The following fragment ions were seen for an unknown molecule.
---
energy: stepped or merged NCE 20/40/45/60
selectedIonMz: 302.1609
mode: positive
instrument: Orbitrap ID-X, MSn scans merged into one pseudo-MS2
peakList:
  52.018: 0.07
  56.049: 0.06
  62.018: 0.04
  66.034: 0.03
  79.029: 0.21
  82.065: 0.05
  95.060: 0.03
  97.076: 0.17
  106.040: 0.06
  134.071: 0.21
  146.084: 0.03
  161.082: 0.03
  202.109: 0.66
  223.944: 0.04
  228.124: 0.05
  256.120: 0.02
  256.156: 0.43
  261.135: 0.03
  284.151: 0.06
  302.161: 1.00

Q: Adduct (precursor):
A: [M+H]+
Q: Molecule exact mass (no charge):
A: 301.1539
Q: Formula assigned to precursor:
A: C15H20N5O2+
Q: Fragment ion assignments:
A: 256.156 C14H18N5+; 202.109 C10H12N5+; 79.029 C4H3N2+
Q: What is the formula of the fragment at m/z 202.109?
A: C10H12N5+
Q: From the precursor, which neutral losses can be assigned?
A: CH2O2 (formic acid (or H2O + CO)) to 256.156
Q: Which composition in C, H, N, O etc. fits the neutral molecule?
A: C15H19N5O2
Q: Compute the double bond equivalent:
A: 9
Q: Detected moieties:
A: carboxylic acid; piperidine; pyrazole
Q: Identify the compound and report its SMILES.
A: c1(N2CCCC(C(=O)O)C2)ccc(-n2nc(C)cc2C)nn1
